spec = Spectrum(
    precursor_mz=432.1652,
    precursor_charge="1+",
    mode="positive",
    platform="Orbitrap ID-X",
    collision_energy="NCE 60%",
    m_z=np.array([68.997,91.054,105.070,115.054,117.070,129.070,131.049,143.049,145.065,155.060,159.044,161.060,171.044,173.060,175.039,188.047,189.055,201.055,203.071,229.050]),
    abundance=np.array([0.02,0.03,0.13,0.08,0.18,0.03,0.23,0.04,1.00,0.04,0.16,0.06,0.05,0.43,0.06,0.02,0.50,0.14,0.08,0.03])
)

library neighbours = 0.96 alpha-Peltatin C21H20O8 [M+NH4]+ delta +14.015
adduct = [M+NH4]+
formula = C22H22O8
precursor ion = C22H26NO8+
class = Lignans, neolignans and related compounds > Lignan lactones
np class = Shikimates and Phenylpropanoids / Lignans
smiles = COc1cc(C2c3cc4c(c(O)c3CC3COC(=O)C32)OCO4)cc(OC)c1OC
name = beta-Peltatin
